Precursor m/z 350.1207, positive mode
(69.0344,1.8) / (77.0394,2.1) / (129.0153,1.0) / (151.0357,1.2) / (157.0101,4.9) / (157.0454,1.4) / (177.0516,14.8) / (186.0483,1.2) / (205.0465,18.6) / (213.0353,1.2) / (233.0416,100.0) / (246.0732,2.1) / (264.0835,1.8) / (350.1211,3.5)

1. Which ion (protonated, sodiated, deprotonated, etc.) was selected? [M+H]+
2. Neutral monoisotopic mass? 349.1126
3. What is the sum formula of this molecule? C18H17F2NO4
4. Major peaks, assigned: 233.0416 C13H7F2O2+, 205.0465 C12H7F2O+, 177.0516 C11H7F2+
5. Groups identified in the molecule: amide, alcohol, benzene ring, aryl fluoride
6. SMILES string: CN(C(=O)c1cc(F)c(Oc2ccccc2)c(F)c1)C1COCC1O
7. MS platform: Bruker timsTOF Pro 2
8. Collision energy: 40 eV
9. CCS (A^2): 184.1
